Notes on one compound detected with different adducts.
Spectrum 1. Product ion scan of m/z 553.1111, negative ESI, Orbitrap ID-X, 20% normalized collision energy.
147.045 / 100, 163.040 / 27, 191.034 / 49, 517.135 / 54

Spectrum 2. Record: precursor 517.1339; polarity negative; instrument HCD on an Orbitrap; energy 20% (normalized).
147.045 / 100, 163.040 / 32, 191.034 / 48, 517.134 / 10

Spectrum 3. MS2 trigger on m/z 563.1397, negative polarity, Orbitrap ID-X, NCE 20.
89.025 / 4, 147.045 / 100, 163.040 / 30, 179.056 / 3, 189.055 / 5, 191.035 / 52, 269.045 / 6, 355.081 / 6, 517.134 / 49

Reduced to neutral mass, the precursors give 518.1417 from 553.1111 as [M+Cl]-, 518.1412 from 517.1339 as [M-H]-, 518.1415 from 563.1397 as [M+HCOO]-.
Molecular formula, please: C25H26O12
Interpreted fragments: from the [M+HCOO]- precursor, 517.134 C25H25O12-, 269.045 C15H9O5-, 191.035 C10H7O4-, 163.040 C9H7O3-, 147.045 C9H7O2-
NPClassifier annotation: Terpenoids; Monoterpenoids
Assigned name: 10-O-Coumaroyl-10-O-deacetylasperuloside
Give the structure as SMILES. O=C(C=Cc1ccc(O)cc1)OCC1=CC2OC(=O)C3=COC(OC4OC(CO)C(O)C(O)C4O)C1C32
